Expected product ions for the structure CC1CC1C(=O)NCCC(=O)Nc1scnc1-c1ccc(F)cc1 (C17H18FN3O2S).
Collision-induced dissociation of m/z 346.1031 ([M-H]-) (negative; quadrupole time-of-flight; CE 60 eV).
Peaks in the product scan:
65.0143:2[C3HN2-] 71.9912:10 98.0611:6[C5H8NO-] 134.0408:9 139.0307:10 146.0069:6 159.0365:100 161.0519:22 165.0050:20 166.0131:45 191.0096:8[C9H4FN2S-] 192.0164:20[C9H5FN2S-] 193.0233:26[C9H6FN2S-]
Ion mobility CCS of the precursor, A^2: 180.2
